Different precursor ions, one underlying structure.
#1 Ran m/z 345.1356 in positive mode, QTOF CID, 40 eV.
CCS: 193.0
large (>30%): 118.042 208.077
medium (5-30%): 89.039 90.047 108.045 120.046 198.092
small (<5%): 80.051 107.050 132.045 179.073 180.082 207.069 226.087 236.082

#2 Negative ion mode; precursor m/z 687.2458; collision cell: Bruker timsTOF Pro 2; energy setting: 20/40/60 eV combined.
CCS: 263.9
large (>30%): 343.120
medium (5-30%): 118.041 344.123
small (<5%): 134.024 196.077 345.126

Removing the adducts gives 344.1283 from 345.1356 as [M+H]+, 344.1265 from 687.2458 as [2M-H]-.
formula	C20H16N4O2
fragments	from the [M+H]+ precursor, 208.077 C14H10NO+; 198.092 C13H12NO+; 108.045 C6H6NO+; 90.047 C7H6+; 89.039 C7H5+
smiles	O=C(Nc1ccccc1O)c1ccc(Cn2nnc3ccccc32)cc1
